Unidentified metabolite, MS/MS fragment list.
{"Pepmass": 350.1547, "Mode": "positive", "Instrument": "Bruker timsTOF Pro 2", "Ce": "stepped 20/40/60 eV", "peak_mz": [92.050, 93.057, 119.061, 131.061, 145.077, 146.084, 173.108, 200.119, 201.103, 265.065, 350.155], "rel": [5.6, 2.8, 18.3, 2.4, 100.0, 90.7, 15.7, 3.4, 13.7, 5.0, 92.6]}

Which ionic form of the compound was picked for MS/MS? [M+H]+. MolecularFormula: C17H23N3O3S. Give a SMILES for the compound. Cc1cccn2cc(CS(=O)(=O)C(C)C(=O)NC3CCCC3)nc12.
